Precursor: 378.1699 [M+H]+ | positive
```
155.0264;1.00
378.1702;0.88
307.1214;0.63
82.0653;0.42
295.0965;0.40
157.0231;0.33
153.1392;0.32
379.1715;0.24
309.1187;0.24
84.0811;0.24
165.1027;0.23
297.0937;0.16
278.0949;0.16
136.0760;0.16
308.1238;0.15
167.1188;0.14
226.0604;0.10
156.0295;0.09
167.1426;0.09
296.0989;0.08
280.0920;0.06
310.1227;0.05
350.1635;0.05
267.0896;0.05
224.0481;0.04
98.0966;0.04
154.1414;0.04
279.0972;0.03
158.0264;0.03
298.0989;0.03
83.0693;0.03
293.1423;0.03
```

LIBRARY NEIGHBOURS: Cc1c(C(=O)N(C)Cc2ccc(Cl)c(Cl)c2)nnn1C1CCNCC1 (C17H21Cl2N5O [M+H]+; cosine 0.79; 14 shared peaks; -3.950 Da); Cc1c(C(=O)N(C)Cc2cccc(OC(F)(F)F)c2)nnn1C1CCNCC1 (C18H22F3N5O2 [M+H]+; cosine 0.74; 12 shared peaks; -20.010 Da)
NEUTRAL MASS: 377.1619
FORMULA: C18H24ClN5O2
RDBE: 9
SMILES: COc1ccc(Cl)cc1CN(C)C(=O)c1nnn(C2CCNCC2)c1C
INSTRUMENT: Bruker timsTOF Pro 2
COLLISION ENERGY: 20 eV
CCS: 187.4
